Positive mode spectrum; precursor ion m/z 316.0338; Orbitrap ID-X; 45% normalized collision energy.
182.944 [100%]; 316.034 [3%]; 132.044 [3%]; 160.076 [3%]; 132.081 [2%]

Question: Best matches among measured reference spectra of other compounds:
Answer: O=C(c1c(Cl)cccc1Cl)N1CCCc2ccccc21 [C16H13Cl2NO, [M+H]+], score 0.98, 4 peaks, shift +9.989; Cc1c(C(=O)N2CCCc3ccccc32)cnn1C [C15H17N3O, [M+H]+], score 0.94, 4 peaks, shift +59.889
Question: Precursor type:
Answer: [M+H]+
Question: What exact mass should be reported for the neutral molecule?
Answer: 315.0259
Question: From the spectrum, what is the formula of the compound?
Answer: C16H14BrNO
Question: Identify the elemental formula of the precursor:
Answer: C16H15BrNO+
Question: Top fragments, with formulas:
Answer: 182.944 C7H4BrO+; 132.044 C8H6NO+
Question: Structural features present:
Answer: amide; benzene ring; aryl bromide
Question: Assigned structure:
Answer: O=C(c1ccccc1Br)N1CCCc2ccccc21
